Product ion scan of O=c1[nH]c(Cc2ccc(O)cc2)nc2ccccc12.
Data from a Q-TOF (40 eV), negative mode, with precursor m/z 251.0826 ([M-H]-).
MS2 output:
116.037   11% C7H4N2-
131.037   100%
132.045   100%
145.040   7% C8H5N2O-
157.041   6% C9H5N2O-
158.049   53% C9H6N2O-
208.065   7%
251.082   9% C15H11N2O2-
